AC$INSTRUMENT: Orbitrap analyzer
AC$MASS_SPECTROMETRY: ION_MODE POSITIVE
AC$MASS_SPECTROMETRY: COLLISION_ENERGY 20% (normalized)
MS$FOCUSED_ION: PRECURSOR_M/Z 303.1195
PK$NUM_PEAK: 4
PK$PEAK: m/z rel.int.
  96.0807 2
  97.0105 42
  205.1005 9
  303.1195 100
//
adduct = [M+H]+
candidate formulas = C13H22N2O2S2 (-0.2 ppm), C10H18ClF3N4O (+0.3 ppm), C8H17F3N6OS (-4.8 ppm), C15H23ClO2S (+4.9 ppm); 25 CHNOPSFCl formulas within 5 ppm
formula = C13H22N2O2S2
fragments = 205.1005 C8H17N2O2S+; 97.0105 C5H5S+
smiles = CCS(=O)(=O)NCC1CCN(Cc2ccsc2)CC1
